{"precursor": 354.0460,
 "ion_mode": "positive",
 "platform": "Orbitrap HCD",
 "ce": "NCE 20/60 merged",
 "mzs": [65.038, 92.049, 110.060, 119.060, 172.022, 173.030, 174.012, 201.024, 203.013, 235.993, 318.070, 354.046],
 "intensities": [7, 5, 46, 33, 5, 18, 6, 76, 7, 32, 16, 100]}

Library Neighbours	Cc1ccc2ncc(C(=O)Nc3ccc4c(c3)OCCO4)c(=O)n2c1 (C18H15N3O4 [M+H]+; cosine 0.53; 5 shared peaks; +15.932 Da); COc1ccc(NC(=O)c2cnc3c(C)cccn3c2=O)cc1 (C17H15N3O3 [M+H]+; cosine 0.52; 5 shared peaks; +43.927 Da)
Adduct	[M+H]+
Formula	C18H12ClN3OS
Rdbe	14
Smiles	Cc1ccnc(-c2nc3scc(-c4ccccc4Cl)c3c(=O)[nH]2)c1
